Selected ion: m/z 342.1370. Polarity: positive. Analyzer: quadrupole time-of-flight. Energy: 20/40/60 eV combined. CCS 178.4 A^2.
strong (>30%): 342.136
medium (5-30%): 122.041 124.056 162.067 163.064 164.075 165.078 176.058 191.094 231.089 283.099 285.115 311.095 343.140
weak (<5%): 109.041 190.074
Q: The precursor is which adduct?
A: [M+H]+
Q: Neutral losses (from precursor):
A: CH5N (methylamine) to 311.095
Q: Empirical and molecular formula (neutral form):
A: C17H16FN5O2
Q: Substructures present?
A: lactam, aniline nitrogen, benzene ring, pyrimidine, aryl fluoride
Q: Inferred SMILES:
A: C1(N(C)c2ncnc3onc(C)c23)CCN(c2ccccc2F)C1=O
Q: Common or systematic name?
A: 1-(2-fluorophenyl)-3-[methyl({3-methyl-[1,2]oxazolo[5,4-d]pyrimidin-4-yl})amino]pyrrolidin-2-one
